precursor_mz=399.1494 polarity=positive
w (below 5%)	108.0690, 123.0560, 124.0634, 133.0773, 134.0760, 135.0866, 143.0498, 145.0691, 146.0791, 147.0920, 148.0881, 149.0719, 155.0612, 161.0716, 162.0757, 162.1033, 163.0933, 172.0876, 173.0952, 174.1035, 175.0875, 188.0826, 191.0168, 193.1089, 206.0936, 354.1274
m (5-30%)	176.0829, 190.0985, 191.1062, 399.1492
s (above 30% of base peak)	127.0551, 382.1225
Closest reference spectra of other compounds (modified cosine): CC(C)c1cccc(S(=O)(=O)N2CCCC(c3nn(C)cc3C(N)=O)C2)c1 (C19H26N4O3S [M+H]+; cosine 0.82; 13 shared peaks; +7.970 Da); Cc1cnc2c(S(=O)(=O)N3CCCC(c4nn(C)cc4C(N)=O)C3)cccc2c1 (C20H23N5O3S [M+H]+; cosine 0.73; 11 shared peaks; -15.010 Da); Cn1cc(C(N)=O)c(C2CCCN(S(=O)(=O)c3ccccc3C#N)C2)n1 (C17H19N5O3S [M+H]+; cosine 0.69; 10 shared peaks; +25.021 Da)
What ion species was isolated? [M+H]+
Give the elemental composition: C20H22N4O3S
Top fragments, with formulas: 382.1225 C20H20N3O3S+, 176.0829 C9H10N3O+, 127.0551 C10H7+
2D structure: Cn1cc(C(N)=O)c(C2CCCN(S(=O)(=O)c3cccc4ccccc34)C2)n1
Instrument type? Bruker timsTOF Pro 2
Energy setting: stepped 20/40/60 eV
Collision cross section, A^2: 191.0
